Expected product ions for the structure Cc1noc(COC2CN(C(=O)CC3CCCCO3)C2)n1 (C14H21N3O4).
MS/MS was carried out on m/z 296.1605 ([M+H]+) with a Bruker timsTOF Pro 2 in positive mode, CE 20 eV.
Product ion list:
peak;Product m/z;Relative intensity %;ion
1;85.065;27;C5H9O+
2;114.104;5;
3;127.076;5;C7H11O2+
4;142.098;4;C6H12N3O+
5;156.101;4;C8H14NO2+
6;170.093;17;C7H12N3O2+
7;212.103;31;C9H14N3O3+
8;296.161;100;C14H22N3O4+
Collision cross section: 173.8
